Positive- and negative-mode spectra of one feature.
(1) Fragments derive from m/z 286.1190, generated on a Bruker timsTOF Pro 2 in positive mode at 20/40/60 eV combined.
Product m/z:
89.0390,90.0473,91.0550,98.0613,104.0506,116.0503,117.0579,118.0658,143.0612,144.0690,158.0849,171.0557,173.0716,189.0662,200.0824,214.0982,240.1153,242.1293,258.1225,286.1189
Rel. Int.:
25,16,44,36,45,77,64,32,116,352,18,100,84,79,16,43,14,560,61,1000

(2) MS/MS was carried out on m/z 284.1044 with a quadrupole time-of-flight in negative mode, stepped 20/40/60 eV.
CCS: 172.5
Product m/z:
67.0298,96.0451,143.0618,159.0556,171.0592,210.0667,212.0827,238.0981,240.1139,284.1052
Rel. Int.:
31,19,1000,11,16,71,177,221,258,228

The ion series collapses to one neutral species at 285.1117 from 286.1190 as [M+H]+; 285.1117 from 284.1044 as [M-H]-.
{"formula": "C15H15N3O3", "fragments": "from the [M+H]+ precursor, 242.1293 C14H16N3O+; 173.0716 C10H9N2O+; 171.0557 C10H7N2O+; 144.0690 C9H8N2+; 143.0612 C9H7N2+", "smiles": "O=C(O)C1CCCN1C(=O)c1ccc(-n2ccnc2)cc1"}
